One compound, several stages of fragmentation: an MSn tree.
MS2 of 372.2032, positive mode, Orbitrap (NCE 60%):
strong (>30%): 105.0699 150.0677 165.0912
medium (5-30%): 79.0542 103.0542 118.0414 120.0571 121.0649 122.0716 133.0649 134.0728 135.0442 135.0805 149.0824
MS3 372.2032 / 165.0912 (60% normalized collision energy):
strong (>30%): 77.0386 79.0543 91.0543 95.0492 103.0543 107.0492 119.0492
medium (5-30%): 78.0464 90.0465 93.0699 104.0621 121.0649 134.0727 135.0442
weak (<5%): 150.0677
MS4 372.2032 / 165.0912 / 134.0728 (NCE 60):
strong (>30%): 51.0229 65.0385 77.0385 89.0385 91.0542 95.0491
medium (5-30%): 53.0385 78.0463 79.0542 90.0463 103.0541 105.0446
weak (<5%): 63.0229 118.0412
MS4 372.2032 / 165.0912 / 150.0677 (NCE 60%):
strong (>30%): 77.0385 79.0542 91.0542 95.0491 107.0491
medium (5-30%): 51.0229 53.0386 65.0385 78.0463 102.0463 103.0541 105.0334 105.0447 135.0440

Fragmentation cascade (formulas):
C19H26N5O3+, minus C9H13N5O gives C10H13O2+, minus CH3O gives C9H10O+
C19H26N5O3+, minus C9H13N5O gives C10H13O2+, minus CH3 gives C9H10O2+
- Determine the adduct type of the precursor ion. [M+H]+
- Predicted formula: C19H25N5O3
- In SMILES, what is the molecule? COc1ccc(C(C)NC(=O)N2CCN(c3ncccn3)CC2)cc1OC
